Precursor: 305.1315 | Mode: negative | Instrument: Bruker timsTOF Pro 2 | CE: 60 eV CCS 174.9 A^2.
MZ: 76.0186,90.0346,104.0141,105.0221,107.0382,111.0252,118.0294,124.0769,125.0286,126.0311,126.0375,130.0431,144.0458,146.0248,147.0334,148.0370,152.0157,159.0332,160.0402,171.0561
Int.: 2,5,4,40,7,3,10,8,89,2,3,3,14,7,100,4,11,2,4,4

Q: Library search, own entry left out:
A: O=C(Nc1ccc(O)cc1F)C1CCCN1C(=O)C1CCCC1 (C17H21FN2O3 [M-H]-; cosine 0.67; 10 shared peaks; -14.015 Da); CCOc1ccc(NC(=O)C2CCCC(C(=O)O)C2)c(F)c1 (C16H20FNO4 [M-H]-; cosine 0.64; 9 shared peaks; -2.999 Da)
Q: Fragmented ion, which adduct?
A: [M-H]-
Q: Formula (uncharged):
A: C16H19FN2O3
Q: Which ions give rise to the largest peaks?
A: 152.0157 C7H3FNO2-; 146.0248 C8H4NO2-; 144.0458 C9H6NO-; 125.0286 C6H4FNO-; 124.0769 C7H10NO-; 118.0294 C7H4NO-; 107.0382 C6H5NO-; 105.0221 C6H3NO-
Q: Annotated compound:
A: 3-(5-tert-butyl-1,3-oxazol-2-yl)-N-(2-fluoro-4-hydroxyphenyl)propanamide
Q: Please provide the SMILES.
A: CC(C)(C)c1cnc(CCC(=O)Nc2ccc(O)cc2F)o1
